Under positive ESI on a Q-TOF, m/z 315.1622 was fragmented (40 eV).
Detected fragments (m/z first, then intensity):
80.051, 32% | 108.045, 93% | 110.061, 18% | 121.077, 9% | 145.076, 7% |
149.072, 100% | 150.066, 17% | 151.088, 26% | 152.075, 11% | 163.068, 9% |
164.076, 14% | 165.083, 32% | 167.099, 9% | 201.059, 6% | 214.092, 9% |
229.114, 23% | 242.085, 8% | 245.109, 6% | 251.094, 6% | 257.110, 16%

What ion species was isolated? [M+H]+
exact_mass_neutral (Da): 314.1543
State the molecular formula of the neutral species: C17H19FN4O
Identify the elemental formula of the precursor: C17H20FN4O+
Which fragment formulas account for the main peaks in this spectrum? 165.083 C9H10FN2+, 151.088 C8H11N2O+, 149.072 C8H9N2O+
Structural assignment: CCc1nc(C)ncc1C(=O)N1CCN(C)c2ccc(F)cc21
